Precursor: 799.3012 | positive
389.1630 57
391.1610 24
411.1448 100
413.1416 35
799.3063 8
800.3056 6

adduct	[2M+Na]+
neutral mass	388.1554
formula	C21H25ClN2O3
instrument	Bruker timsTOF Pro 2
collision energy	20 eV
ccs	277.1
